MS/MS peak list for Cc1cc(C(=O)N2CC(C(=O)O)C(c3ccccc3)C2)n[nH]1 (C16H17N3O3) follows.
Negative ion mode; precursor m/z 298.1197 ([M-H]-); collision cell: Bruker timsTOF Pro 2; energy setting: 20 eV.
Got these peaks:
117.073 (7), 124.052 (100), 136.052 (4), 173.060 (2), 178.064 (4), 254.131 (12), 280.111 (3), 298.120 (57)
Collision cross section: 172.2
